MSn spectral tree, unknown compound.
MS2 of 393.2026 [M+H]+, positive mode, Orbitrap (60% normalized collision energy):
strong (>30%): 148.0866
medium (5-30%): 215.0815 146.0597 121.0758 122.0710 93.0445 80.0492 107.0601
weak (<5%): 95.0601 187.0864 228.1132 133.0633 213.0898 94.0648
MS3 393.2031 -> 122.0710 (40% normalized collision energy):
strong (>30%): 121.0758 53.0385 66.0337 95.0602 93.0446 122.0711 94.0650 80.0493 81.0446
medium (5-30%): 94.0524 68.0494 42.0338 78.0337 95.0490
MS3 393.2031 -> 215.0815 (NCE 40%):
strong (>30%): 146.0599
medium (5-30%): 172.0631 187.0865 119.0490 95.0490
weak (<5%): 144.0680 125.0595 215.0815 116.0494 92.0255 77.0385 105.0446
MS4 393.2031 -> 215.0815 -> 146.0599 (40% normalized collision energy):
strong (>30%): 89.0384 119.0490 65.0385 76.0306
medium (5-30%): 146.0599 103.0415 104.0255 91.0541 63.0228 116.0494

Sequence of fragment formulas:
C21H25N6O2+ -(C15H17N3O2)-> C6H8N3+
C21H25N6O2+ -(C9H14N4)-> C12H11N2O2+
FORMULA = C21H24N6O2
SMILES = COc1cccc(-c2cc(C(=O)N(C)C3CN(c4ccc(C)nn4)C3)n(C)n2)c1
